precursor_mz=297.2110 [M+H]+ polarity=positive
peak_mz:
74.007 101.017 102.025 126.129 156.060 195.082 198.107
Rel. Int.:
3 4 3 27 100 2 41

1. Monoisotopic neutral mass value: 296.2035
2. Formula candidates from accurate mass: C15H28N4S (+0.9 ppm), C14H30ClFN2O (+2.2 ppm), C17H29ClN2 (+6.1 ppm), C11H28N4O5 (-7.6 ppm), C17H26F2N2 (-9.1 ppm); 9 CHNOPSFCl formulas within 10 ppm
3. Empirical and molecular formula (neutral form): C15H28N4S
4. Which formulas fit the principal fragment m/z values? 198.107 C9H16N3S+; 156.060 C6H10N3S+; 126.129 C8H16N+; 101.017 C3H5N2S+
5. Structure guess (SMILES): CCc1nsc(N(CCN2CCCCCC2)C(C)C)n1
6. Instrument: Bruker timsTOF Pro 2
7. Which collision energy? 40 eV
8. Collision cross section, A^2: 170.4
